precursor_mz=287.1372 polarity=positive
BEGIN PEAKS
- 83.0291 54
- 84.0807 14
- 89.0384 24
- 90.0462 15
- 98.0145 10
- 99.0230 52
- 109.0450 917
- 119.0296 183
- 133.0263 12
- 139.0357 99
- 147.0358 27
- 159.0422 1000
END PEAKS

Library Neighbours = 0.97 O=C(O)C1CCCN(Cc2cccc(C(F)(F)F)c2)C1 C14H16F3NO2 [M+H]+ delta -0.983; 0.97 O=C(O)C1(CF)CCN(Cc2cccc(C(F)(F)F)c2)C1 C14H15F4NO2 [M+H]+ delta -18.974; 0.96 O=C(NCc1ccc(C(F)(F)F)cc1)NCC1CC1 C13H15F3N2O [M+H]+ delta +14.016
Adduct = [M+H]+
Formula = C14H17F3N2O
Fragments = 159.0422 C8H6F3+, 119.0296 C8H4F+, 109.0450 C7H6F+
Smiles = NC(=O)C1CCCN(Cc2cccc(C(F)(F)F)c2)C1
Instrument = Bruker timsTOF Pro 2
Collision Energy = 60 eV
Ccs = 165.7
